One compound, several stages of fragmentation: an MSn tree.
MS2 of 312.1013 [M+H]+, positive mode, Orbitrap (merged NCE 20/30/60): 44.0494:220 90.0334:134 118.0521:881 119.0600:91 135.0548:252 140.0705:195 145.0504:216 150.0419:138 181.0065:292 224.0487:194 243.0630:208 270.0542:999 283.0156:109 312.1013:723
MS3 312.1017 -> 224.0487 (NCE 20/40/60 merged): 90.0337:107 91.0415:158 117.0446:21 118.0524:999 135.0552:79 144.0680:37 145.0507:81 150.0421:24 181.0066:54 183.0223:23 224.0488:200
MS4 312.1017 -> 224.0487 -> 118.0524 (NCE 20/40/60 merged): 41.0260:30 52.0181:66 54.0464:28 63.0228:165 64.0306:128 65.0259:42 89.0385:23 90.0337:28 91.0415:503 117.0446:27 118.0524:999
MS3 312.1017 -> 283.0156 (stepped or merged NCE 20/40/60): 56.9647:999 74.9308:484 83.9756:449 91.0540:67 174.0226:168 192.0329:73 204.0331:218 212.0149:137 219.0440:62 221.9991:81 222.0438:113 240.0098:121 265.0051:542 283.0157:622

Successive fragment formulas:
C13H18N3O4S+ -(C4H8O2)-> C9H10N3O2S+ -(C2H4NO2S)-> C7H6N2+
1. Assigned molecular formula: C13H17N3O4S
2. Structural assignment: c1nn(C(C)C)c2ccc(S(=O)(=O)NC(C)C(=O)O)cc12
